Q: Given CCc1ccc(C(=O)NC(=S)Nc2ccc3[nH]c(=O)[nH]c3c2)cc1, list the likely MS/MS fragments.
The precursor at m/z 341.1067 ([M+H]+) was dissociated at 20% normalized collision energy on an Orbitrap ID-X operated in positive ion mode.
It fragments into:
<mz_values>150.0914 133.0648 341.1067 192.0227 107.0855</mz_values>
<intensity_values>1.000 0.797 0.117 0.077 0.038</intensity_values>
